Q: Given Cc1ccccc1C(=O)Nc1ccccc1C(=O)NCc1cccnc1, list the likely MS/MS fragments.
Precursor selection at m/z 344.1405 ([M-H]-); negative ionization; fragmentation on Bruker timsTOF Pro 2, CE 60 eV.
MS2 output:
[78.0345,19] (C5H4N-)
[91.0553,30] (C7H7-)
[92.0501,62] (C6H6N-)
[105.0463,7] (C6H5N2-)
[117.0350,9] (C8H5O-)
[118.0301,29] (C7H4NO-)
[118.0413,8]
[165.0705,30]
[166.0662,100] (C12H8N-)
[180.0821,29] (C13H10N-)
[182.0969,14] (C13H12N-)
[192.0819,8] (C14H10N-)
[193.0652,6] (C14H9O-)
[194.0612,97] (C13H8NO-)
[208.0768,60] (C14H10NO-)
Collision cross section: 182.3
